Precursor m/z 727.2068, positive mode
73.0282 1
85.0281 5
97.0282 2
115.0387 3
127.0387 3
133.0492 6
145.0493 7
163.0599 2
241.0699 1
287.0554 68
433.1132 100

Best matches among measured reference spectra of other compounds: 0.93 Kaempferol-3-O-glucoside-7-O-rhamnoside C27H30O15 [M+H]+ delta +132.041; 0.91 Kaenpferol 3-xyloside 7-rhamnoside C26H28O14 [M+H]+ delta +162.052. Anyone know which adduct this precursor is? [M+H]+. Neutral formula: C32H38O19. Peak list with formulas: 433.1132 C21H21O10+, 287.0554 C15H11O6+, 145.0493 C6H9O4+. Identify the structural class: Phenylpropanoids and polyketides > Flavonoids > Flavonoid glycosides. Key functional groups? phenol; alcohol; glycoside; benzene ring. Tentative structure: CC1OC(Oc2cc(O)c3c(=O)c(OC4OC(CO)C(OC5OC(CO)C(O)C(O)C5O)C4O)c(-c4ccc(O)cc4)oc3c2)C(O)C(O)C1O. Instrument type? Orbitrap ID-X. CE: 15% (normalized).
